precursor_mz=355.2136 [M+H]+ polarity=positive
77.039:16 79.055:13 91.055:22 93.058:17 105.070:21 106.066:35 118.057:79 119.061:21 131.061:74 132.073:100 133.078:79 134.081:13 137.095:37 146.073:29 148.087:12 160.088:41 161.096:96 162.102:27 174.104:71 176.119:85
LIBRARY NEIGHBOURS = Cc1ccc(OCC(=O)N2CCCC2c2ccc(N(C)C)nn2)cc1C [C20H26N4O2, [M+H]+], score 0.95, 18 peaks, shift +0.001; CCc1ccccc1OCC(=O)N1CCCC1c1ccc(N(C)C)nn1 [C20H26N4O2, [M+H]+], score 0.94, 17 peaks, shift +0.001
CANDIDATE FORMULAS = C12H28ClFN8O (+1.3 ppm), C20H26N4O2 (+2.1 ppm), C19H31ClN2O2 (-3.1 ppm), C20H31FO2S (+9.7 ppm); 39 CHNOPSFCl formulas within 10 ppm
FORMULA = C20H26N4O2
DIAGNOSTIC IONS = 77.039 = phenyl
NAME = 1-{2-[6-(dimethylamino)pyridazin-3-yl]pyrrolidin-1-yl}-2-(2,5-dimethylphenoxy)ethan-1-one
SMILES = C1CC(c2ccc(N(C)C)nn2)N(C(=O)COc2cc(C)ccc2C)C1
INSTRUMENT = Bruker timsTOF Pro 2
COLLISION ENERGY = 60 eV
CCS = 183.2
